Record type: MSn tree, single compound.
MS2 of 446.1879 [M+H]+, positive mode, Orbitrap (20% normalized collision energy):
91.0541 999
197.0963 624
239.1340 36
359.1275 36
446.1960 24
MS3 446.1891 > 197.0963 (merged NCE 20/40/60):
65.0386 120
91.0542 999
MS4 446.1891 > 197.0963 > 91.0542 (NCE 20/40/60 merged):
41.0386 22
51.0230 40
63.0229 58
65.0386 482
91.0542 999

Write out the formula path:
C26H25FN3O3+ -(C12H12FN3O2)-> C14H13O+ -(C7H6O)-> C7H7+
Formula	C26H24FN3O3
Smiles	O=C(O)c1cnc(CN(Cc2ccc(F)cc2)Cc2ccc(OCc3ccccc3)cc2)[nH]1
